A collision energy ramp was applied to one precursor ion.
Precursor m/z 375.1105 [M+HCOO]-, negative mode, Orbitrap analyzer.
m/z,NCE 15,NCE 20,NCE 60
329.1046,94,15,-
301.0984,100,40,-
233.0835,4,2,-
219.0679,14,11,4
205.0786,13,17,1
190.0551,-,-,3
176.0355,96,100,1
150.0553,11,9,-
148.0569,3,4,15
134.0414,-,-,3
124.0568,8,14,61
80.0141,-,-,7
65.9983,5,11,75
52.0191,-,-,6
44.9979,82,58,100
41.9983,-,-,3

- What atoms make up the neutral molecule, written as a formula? C16H15FN4O3
- Structure, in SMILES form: Cc1c(F)cccc1NC(=O)c1cn(CC(O)c2ccco2)nn1
